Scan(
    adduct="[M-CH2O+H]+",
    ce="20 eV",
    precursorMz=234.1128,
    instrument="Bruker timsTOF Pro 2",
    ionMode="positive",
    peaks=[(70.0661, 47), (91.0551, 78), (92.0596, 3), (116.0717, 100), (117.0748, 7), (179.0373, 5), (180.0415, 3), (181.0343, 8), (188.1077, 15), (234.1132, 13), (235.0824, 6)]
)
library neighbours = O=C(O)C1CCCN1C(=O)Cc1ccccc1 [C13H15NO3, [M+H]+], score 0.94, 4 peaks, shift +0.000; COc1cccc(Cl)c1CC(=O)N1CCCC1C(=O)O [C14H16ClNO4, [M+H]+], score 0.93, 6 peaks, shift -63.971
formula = C14H17NO4
fragments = 188.1077 C12H14NO+; 116.0717 C5H10NO2+; 91.0551 C7H7+; 70.0661 C4H8N+
smiles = Cc1ccc(C(=O)NC2CCOC2C(=O)O)cc1C
name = rac-(2R,3S)-3-(3,4-dimethylbenzamido)oxolane-2-carboxylic acid
